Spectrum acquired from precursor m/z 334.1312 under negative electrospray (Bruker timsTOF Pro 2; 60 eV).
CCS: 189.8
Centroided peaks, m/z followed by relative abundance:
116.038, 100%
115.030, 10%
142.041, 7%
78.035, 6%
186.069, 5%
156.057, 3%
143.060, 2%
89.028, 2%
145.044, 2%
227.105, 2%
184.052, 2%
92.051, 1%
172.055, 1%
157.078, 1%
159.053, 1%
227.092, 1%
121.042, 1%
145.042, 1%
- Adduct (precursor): [M-H]-
- Calculate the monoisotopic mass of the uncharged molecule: 335.1382
- Going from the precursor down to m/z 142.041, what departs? C10H12N2O2
- What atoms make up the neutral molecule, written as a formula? C18H17N5O2
- Write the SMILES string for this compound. O=C(c1ccc2[nH]ncc2c1)N1CCN(C(=O)c2ccncc2)CC1
